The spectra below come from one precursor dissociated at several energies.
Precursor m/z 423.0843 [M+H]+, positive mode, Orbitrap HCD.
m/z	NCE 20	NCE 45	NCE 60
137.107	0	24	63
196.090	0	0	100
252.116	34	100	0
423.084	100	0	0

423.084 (C18H24BrN4OS+) rules the low-energy spectrum, and 196.090 (C9H14N3S+) rules the high-energy one.
FORMULA: C18H23BrN4OS
SMILES: CCn1c(SCC(=O)Nc2ccc(Br)cc2)nnc1C1CCCCC1
